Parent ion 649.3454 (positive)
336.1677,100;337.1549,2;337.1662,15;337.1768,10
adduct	[2M+Na]+
formula	C18H23N3O2
fragments	336.1677 C18H23N3NaO2+
instrument	Bruker timsTOF Pro 2
collision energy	20 eV
ccs	239.5
